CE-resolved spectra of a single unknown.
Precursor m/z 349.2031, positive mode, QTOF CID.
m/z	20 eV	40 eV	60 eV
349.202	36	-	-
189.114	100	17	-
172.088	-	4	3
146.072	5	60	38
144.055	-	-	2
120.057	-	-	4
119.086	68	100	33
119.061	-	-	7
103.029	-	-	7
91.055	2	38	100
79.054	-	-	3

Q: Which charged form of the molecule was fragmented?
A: [M+H]+
Q: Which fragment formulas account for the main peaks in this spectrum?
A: 189.114 C10H13N4+, 146.072 C8H8N3+, 119.086 C9H11+
Q: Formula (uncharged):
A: C21H24N4O
Q: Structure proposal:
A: CC(C)(CC(=O)N1CCN(c2cc(C#N)ccn2)CC1)c1ccccc1
